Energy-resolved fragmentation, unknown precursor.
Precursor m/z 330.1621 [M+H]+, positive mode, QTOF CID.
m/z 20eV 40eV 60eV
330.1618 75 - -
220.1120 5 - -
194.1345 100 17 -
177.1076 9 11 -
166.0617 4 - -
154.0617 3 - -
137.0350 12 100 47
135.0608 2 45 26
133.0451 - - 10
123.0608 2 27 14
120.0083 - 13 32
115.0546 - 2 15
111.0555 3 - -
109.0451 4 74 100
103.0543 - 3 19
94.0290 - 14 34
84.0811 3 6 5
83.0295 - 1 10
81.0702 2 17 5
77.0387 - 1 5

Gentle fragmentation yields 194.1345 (C12H17FN+) as the main ion, while stronger fragmentation makes 109.0451 (C7H6F+) the main ion.
Write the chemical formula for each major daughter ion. 194.1345 C12H17FN+, 177.1076 C12H14F+, 137.0350 C6H5N2O2+, 135.0608 C9H8F+, 133.0451 C9H6F+, 123.0608 C8H8F+, 120.0083 C6H2NO2+, 115.0546 C9H7+. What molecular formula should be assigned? C18H20FN3O2. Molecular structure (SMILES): CC1(Cc2cccc(F)c2)CCCN1C(=O)c1cc(C(N)=O)c[nH]1.
